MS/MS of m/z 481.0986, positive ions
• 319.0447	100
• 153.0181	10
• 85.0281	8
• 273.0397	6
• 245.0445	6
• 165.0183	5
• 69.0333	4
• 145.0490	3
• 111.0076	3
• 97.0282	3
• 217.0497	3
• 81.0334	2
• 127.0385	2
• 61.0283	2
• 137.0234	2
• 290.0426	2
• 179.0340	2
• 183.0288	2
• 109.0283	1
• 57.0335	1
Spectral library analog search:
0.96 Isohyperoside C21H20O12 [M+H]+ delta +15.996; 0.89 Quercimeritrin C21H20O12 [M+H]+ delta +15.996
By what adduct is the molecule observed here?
[M+H]+
Formula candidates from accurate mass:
C22H16N4O9 (-0.8 ppm), C21H20O13 (+1.9 ppm), C29H18FO4P (-2.8 ppm); 239 CHNOPSFCl formulas within 5 ppm
Molecular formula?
C21H20O13
What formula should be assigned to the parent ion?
C21H21O13+
Key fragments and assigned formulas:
319.0447 C15H11O8+, 153.0181 C7H5O4+, 85.0281 C4H5O2+
Substructure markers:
153.0181 = flavonoid A-ring RDA ion (1,3A+)
Compute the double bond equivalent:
12
Which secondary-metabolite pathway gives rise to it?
Shikimates and Phenylpropanoids / Flavonoids / Flavonols
Molecule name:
myricetin-3-O-hexoside
Structure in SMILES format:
O=c1c(OC2OC(CO)C(O)C(O)C2O)c(-c2cc(O)c(O)c(O)c2)oc2cc(O)cc(O)c12
Where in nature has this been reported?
Betula pubescens, Betula pendula, Vitis vinifera, Trifolium repens and 57 more
Instrument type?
Orbitrap ID-X
Energy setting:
stepped or merged NCE 15/20/60
